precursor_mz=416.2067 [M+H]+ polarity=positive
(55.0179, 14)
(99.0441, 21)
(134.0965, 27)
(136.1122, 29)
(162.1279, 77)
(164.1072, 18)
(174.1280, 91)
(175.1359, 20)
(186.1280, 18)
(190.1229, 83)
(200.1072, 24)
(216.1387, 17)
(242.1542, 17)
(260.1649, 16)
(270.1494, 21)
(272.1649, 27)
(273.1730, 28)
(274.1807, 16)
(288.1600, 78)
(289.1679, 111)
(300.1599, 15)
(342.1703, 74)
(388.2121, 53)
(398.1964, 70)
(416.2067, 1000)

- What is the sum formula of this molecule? C23H29NO6
- Degree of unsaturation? 10
- Anyone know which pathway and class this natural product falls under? Alkaloids / Ornithine alkaloids
- Molecule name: Protostemotinine
- Canonical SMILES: COC1=C(C)C(=O)OC12C(=O)C(C)=C1CCCCN3C(C4CC(C)C(=O)O4)CCC132
- Source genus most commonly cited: Stemona
- Instrument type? Orbitrap ID-X
- Collision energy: stepped or merged NCE 20/45/60
